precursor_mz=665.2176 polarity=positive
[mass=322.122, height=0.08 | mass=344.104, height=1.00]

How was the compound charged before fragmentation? [2M+Na]+. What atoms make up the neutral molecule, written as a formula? C15H19N3O3S. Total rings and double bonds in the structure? 8. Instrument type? Bruker timsTOF Pro 2. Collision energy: 20/40/60 eV combined. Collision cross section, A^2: 237.4.
